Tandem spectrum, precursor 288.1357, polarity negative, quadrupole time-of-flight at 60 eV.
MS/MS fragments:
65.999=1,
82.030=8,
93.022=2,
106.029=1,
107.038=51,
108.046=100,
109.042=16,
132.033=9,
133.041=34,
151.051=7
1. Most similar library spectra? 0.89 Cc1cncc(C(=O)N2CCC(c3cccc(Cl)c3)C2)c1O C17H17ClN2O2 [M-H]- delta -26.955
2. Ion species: [M-H]-
3. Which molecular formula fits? C15H19N3O3
4. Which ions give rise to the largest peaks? 151.051 C7H7N2O2-, 133.041 C7H5N2O-, 132.033 C7H4N2O-, 109.042 C5H5N2O-, 108.046 C6H6NO-, 107.038 C6H5NO-, 82.030 C4H4NO-
5. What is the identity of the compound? N-[1-(3,5-dimethyl-1,2-oxazol-4-yl)propyl]-4-hydroxy-5-methylpyridine-3-carboxamide
6. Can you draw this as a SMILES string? CCC(NC(=O)c1cncc(C)c1O)c1c(C)noc1C
